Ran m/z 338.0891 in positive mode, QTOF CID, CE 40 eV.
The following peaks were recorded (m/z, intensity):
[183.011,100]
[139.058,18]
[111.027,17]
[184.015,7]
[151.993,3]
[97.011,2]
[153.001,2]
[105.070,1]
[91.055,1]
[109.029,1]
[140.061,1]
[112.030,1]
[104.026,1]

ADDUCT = [M+H]+
NEUTRAL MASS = 337.0806
PRECURSOR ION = C16H20NO3S2+
FRAGMENTS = 183.011 C8H7O3S+, 139.058 C8H11S+, 111.027 C6H7S+
FORMULA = C16H19NO3S2
SMILES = c1(S(C)(=O)=O)ccccc1C(=O)NC(C)Cc1ccc(C)s1
